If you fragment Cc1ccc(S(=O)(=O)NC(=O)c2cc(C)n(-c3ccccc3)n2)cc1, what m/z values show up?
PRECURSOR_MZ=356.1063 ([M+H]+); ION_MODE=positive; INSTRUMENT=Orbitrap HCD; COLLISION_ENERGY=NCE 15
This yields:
203.0815:999 185.0710:158[C11H9N2O+] 184.0870:66[C11H10N3+]
